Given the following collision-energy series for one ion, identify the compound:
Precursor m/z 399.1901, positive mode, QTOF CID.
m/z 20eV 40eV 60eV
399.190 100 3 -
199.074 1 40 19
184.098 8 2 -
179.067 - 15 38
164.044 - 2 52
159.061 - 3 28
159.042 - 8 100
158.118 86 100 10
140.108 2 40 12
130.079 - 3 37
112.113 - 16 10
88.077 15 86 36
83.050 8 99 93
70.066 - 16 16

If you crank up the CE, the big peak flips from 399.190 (C20H26F3N2O3+) to 159.042 (C8H6F3+).
Question: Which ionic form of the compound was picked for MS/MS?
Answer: [M+H]+
Question: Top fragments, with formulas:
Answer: 199.074 C11H10F3+; 159.061 C11H8F+; 159.042 C8H6F3+; 158.118 C8H16NO2+; 140.108 C8H14NO+; 112.113 C7H14N+; 88.077 C4H10NO+; 83.050 C5H7O+
Question: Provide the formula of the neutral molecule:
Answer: C20H25F3N2O3
Question: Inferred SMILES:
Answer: c1(C2CC(NC(=O)N3CC(C)OC4(CCOC4)C3)C2)cccc(C(F)(F)F)c1
